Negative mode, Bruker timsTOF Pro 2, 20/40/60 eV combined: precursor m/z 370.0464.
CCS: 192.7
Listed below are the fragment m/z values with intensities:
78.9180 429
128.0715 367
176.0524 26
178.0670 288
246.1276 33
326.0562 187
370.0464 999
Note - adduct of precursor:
[M-H]-
What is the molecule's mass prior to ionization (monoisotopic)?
371.0532
Which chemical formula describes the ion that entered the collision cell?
C16H18BrFNO3-
Assigned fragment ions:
326.0562 C15H18BrFNO-; 246.1276 C15H17FNO-; 178.0670 C10H9FNO-; 128.0715 C6H10NO2-; 78.9180 Br-
How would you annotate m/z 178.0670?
C10H9FNO-
What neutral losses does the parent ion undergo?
CO2 (carbon dioxide) to 326.0562
What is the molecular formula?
C16H19BrFNO3
Deduced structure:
CC(Cc1ccc(F)c(Br)c1)C(=O)N1CCCC(C(=O)O)C1
